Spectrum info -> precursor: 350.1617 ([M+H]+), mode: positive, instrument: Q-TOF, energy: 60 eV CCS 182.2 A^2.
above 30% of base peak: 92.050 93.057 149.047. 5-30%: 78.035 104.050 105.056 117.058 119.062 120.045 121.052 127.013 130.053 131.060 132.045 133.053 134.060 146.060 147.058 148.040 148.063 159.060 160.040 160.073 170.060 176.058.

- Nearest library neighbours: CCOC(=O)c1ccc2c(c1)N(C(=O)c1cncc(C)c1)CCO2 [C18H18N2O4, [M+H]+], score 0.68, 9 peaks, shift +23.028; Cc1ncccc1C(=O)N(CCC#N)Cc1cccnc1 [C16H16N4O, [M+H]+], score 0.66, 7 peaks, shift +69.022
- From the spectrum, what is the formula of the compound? C19H19N5O2
- Fragmentation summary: 160.040 C9H6NO2+; 133.053 C6H5N4+; 132.045 C8H6NO+; 121.052 C5H5N4+; 120.045 C7H6NO+; 104.050 C7H6N+; 93.057 C6H7N+; 92.050 C6H6N+
- Give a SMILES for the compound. CCC1CN(C(=O)c2cn(Cc3ccccn3)nn2)c2ccccc2O1
- Assigned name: 2-ethyl-4-{1-[(pyridin-2-yl)methyl]-1H-1,2,3-triazole-4-carbonyl}-3,4-dihydro-2H-1,4-benzoxazine
